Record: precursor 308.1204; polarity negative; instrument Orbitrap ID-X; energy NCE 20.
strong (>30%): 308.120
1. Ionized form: [M-H]-
2. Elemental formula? C18H16FN3O
